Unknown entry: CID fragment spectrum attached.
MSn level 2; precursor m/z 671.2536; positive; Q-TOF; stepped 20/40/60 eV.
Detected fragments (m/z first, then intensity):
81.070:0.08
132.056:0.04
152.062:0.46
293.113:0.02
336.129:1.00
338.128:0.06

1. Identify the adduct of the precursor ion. [2M+H]+
2. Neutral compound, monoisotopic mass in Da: 335.1216
3. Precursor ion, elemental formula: C30H37F2N10O2S2+
4. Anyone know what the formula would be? C15H18FN5OS
5. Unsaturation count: 9
6. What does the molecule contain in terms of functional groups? amide, thioether, benzene ring, aryl fluoride
7. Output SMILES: O=C(CSCC1CCCC1)Nc1cc(-n2cnnn2)ccc1F
